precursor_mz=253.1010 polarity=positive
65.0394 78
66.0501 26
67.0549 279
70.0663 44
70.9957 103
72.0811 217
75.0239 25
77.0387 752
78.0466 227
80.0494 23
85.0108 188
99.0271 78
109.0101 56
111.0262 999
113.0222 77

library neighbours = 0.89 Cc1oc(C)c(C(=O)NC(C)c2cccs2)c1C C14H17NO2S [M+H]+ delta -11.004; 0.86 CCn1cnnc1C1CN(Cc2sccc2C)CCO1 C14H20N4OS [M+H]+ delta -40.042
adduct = [M+H-NH3]+
formula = C12H19N3O2S
smiles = C(=O)(NCCc1cccs1)NCC(C)(C)C(N)=O
instrument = Bruker timsTOF Pro 2
collision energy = 60 eV
ccs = 152.1
